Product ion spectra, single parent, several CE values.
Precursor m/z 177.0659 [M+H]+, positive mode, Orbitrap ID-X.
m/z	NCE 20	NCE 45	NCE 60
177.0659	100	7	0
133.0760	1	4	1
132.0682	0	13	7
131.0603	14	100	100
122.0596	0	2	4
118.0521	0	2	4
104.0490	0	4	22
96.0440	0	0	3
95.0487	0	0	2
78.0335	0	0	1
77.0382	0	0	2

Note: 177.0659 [C9H9N2O2+] is the top peak at low CE, replaced by 131.0603 [C8H7N2+] once the energy is high.
{"fragments": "132.0682 C8H8N2+; 131.0603 C8H7N2+", "formula": "C9H8N2O2", "smiles": "c1(CC(=O)O)c[nH]c2ncccc12"}
